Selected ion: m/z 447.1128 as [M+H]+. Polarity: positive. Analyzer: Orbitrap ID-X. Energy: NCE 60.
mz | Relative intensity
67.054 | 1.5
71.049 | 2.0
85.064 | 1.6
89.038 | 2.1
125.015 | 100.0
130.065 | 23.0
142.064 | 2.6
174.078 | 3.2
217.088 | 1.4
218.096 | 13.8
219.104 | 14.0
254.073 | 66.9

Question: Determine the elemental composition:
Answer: C22H23ClN2O4S
Question: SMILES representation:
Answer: O=C(Cn1cc(S(=O)(=O)Cc2ccccc2Cl)c2ccccc21)NCC1CCCO1
